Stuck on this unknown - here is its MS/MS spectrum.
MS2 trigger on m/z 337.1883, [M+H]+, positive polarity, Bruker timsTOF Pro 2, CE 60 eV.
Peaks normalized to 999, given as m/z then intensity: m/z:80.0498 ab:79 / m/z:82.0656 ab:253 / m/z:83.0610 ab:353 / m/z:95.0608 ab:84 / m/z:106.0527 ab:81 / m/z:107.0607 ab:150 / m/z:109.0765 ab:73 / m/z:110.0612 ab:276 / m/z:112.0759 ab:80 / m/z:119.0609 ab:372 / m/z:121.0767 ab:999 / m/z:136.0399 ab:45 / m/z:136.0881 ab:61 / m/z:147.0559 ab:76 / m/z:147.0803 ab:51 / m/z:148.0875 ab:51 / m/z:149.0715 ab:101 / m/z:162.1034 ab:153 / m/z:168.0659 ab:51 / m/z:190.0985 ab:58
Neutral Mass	336.1798
Precursor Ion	C16H25N4O4+
Fragments	121.0767 C7H9N2+, 119.0609 C7H7N2+, 110.0612 C6H8NO+, 83.0610 C4H7N2+, 82.0656 C5H8N+
Formula	C16H24N4O4
Rdbe	7
Groups	amide; lactam; alcohol; methoxy; imidazole
Smiles	COCCN1C(=O)CC(C(=O)NC2(CO)CC2)C1c1nccn1C
